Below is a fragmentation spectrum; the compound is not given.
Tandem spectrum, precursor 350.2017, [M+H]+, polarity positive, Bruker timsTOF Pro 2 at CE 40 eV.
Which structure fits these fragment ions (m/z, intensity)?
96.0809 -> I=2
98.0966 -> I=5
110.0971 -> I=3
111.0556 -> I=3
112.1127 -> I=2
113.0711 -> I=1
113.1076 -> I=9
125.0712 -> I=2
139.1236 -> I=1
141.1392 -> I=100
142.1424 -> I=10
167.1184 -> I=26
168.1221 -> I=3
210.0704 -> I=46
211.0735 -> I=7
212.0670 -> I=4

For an [M+H]+ ion, the uncharged species has mass 350.2017 - 1.0073 = 349.1944 Da.
Elemental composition C17H27N5OS (+2.3 ppm, RDBE 7), picked from 28 formulas within 10 ppm.
Proposed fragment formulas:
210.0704 C9H12N3OS+, loss of C8H16N2
167.1184 C9H15N2O+, loss of C8H13N3S
141.1392 C8H17N2+, loss of C9H11N3OS
113.1076 C6H13N2+, loss of C11H15N3OS
98.0966 C6H12N+, loss of C11H16N4OS
Conclusion: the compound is CN1C2CCC1CN(C(=O)Nc1nnc(CC3CCCC3)s1)CC2, formula C17H27N5OS.
